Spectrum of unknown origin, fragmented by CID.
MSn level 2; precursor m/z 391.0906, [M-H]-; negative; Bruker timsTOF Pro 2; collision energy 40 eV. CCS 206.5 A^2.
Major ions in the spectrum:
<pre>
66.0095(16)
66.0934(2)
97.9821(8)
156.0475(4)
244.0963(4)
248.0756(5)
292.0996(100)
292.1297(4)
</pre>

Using [M-H]-, the arithmetic 391.0906 + 1.0073 gives 392.0979 Da for M.
Elemental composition C17H20N4O3S2 (+0.5 ppm, RDBE 10), picked from 186 formulas within 10 ppm.
Peak-by-peak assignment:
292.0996 C15H18NO3S-, loss of C2HN3S
248.0756 C13H14NO2S-, loss of C4H5N3OS
156.0475 C7H10NOS-, loss of C10H9N3O2S
97.9821 C2N3S-, loss of C15H19NO3S
Solution: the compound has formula C17H20N4O3S2 and SMILES Nc1nnc(SCC(=O)NC2(c3ccc4c(c3)OCCO4)CCCC2)s1.
